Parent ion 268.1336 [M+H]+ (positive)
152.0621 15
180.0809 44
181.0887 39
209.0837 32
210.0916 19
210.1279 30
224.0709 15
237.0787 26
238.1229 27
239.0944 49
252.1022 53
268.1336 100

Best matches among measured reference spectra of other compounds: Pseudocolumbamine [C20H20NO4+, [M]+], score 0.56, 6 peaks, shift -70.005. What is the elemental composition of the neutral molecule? C17H17NO2. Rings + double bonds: 10. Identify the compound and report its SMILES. CCc1cccc2c1N(C)Cc1cc3c(cc1-2)OCO3. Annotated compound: HLY78. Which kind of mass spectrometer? Orbitrap ID-X, MSn scans merged into one pseudo-MS2. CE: NCE 20/40/45/60 merged.
